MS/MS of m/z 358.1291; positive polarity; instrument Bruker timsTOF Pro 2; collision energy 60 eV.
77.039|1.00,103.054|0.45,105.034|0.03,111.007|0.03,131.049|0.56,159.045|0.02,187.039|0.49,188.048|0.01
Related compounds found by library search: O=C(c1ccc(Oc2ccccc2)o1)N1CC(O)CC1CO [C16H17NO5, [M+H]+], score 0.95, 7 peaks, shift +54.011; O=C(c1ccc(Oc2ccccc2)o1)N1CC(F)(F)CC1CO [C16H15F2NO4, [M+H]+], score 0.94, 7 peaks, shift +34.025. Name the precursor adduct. [M+H]+. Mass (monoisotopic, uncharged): 357.1212. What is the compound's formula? C19H19NO6. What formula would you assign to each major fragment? 187.039 C11H7O3+; 131.049 C9H7O+; 77.039 C6H5+. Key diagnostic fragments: 77.039 = phenyl. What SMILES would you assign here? O=C(c1ccc(Oc2ccccc2)o1)N1CC2COCCC2(C(=O)O)C1.
